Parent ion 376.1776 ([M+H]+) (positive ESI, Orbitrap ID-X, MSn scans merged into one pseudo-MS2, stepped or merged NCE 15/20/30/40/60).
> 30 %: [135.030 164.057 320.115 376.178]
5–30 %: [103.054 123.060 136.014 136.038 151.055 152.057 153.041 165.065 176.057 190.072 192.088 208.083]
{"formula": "C18H22FN5O3", "smiles": "CC(C)(C)n1ncc2c(=O)[nH]c(NCC(O)COc3ccc(F)cc3)nc21"}
